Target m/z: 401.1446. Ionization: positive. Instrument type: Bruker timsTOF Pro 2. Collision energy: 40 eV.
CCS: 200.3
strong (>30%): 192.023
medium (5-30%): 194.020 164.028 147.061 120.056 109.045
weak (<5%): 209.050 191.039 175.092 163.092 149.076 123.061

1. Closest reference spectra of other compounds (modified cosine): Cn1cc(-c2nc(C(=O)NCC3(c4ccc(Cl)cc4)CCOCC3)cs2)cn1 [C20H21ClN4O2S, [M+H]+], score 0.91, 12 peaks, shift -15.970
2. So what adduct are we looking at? [M+H]+
3. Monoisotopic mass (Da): 400.1369
4. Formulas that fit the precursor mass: C20H21FN4O2S (+1.0 ppm), C11H21FN6O9 (+4.8 ppm), C15H24N6O3S2 (+5.5 ppm), C11H20F3N8O3P (+6.3 ppm); 157 CHNOPSFCl formulas within 10 ppm
5. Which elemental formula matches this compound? C20H21FN4O2S
6. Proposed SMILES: Cn1cc(-c2nc(C(=O)NCC3(c4cccc(F)c4)CCOCC3)cs2)cn1
